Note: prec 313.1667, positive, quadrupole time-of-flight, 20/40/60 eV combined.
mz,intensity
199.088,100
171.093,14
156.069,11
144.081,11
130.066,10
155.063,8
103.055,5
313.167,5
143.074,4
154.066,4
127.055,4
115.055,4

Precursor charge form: [M+H]+. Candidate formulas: C8H22FN8O2P (+2.2 ppm), C17H20N4O2 (+2.6 ppm), C13H25FO7 (+3.2 ppm); 31 CHNOPSFCl formulas within 10 ppm. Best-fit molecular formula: C17H20N4O2. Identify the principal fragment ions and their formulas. 199.088 C12H11N2O+, 171.093 C11H11N2+, 156.069 C10H8N2+, 155.063 C10H7N2+, 144.081 C10H10N+, 143.074 C10H9N+, 130.066 C9H8N+, 103.055 C8H7+. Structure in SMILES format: Cc1ccc(C(=O)NC2(C)CCNC2=O)cc1-c1cnn(C)c1.
